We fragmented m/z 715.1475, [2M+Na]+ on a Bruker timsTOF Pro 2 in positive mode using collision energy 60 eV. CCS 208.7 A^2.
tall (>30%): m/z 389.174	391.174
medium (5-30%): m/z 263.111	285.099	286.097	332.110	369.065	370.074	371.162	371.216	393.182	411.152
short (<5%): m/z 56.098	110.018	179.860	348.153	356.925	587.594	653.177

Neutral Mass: 346.0787
Formula: C17H15FN2O3S
